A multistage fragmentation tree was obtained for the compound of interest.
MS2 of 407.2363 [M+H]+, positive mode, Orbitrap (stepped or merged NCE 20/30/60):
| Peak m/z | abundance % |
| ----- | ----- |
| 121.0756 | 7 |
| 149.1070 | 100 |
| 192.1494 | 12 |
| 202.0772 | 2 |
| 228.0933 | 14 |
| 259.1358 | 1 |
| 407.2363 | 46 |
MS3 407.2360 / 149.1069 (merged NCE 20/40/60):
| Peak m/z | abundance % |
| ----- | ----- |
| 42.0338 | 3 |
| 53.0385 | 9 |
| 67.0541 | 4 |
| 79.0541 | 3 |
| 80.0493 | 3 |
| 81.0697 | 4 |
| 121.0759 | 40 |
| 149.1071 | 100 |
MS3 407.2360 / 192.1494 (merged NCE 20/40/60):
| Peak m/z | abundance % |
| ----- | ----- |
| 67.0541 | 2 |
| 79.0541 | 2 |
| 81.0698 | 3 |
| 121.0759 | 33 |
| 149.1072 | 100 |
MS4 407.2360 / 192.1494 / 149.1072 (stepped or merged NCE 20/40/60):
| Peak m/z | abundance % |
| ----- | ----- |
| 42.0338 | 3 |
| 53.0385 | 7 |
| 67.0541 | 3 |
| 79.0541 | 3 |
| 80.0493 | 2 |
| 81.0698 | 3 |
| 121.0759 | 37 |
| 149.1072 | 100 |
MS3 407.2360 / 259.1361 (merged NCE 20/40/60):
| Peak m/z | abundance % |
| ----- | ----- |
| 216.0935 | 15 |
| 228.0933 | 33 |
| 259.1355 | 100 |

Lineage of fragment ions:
C23H28FN6+, minus C14H15FN4 gives C9H13N2+
C23H28FN6+, minus C12H10FN3 gives C11H18N3+, minus C2H5N gives C9H13N2+
C23H28FN6+, minus C9H12N2 gives C14H16FN4+
Formula: C23H27FN6
Smiles: CN(Cc1c2c(nn1C)CCCC2)C1CN(c2ccc(-c3ccc(F)cc3)nn2)C1
